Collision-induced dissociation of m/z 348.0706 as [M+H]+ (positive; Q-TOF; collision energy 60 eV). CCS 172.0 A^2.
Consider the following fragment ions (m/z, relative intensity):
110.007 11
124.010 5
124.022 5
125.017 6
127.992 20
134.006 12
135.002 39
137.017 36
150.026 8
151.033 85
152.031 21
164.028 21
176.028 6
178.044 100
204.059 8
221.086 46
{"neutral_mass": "347.0623", "formula": "C13H13N7OS2", "fragments": "221.086 C10H13N4S+; 178.044 C8H8N3S+; 164.028 C7H6N3S+; 137.017 C6H5N2S+; 135.002 C6H3N2S+", "smiles": "O=C(Nc1cnsn1)N1CCN(c2ncnc3sccc23)CC1"}
